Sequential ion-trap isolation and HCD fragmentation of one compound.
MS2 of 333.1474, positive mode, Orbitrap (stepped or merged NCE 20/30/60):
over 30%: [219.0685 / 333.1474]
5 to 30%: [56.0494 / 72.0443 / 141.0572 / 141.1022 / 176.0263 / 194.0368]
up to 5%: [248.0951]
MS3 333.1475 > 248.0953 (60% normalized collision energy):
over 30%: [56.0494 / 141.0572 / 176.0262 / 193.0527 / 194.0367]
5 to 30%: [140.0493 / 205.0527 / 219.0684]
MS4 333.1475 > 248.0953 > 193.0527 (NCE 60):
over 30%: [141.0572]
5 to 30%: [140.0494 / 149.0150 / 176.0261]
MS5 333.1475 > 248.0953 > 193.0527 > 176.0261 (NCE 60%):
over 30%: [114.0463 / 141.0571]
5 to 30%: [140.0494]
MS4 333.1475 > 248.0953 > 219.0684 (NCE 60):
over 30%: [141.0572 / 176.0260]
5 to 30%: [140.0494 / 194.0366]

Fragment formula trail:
C17H22ClN4O+ -(C4H7NO)-> C13H15ClN3+ -(C3H5N)-> C10H10ClN2+ -(H3N)-> C10H7ClN+
C17H22ClN4O+ -(C4H7NO)-> C13H15ClN3+ -(CH3N)-> C12H12ClN2+
1. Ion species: [M+H]+
2. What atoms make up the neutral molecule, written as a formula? C17H21ClN4O
3. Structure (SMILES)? CNC(=O)CN1CCN(c2ccc3ccc(Cl)c(C)c3n2)CC1
